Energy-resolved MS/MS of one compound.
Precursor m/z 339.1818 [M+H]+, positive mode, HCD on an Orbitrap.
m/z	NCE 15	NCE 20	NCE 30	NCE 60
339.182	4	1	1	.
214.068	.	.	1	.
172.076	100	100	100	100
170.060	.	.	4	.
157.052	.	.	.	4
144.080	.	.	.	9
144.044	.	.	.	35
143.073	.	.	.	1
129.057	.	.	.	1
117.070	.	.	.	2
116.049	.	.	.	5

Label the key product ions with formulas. 172.076 C11H10NO+, 144.044 C9H6NO+. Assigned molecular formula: C19H22N4O2. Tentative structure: CCn1cc(C(=O)N2CCCC(c3nc(C)no3)C2)c2ccccc21.
